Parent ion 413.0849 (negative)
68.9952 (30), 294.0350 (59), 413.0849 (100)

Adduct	[M+Cl]-
Neutral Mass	378.1167
Candidate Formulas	C13H23F4N2O2PS (+0.3 ppm), C15H21F3N4S2 (-1.3 ppm), C17H16F6N2O (-3.1 ppm), C19H20ClF5 (-4.9 ppm); 70 CHNOPSFCl formulas within 5 ppm
Formula	C17H16F6N2O
Rdbe	8
Class	Quinolines and derivatives / 4-quinolinemethanols
Groups	alcohol, secondary amine, benzene ring, pyridine, piperidine, trifluoromethyl
Smiles	OC(c1cc(C(F)(F)F)nc2c(C(F)(F)F)cccc12)C1CCCCN1
Name	mefloquine
Instrument	Orbitrap ID-X
Collision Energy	merged NCE 15/20/60
